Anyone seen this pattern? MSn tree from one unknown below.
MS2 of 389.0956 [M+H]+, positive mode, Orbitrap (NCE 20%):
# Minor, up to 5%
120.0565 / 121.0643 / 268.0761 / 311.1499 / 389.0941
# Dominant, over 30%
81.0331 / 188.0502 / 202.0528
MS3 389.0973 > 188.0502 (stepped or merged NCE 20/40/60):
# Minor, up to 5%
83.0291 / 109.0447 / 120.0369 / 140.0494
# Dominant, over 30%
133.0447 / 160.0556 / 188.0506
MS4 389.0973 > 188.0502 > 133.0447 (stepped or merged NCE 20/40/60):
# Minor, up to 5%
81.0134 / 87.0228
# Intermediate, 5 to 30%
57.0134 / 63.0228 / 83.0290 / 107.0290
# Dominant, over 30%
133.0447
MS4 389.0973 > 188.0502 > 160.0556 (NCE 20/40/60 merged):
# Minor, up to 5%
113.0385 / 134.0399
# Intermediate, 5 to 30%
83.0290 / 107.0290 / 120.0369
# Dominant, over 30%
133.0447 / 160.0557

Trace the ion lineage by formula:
C19H18FN2O4S+ -(C8H11NO3S)-> C11H7FNO+ -(C2HNO)-> C9H6F+
C19H18FN2O4S+ -(C8H11NO3S)-> C11H7FNO+ -(CO)-> C10H7FN+
Proposed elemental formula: C19H17FN2O4S. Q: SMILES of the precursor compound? O=C(c1cc(-c2ccc(F)cc2)c[nH]1)N1CC(S(=O)(=O)Cc2ccco2)C1.
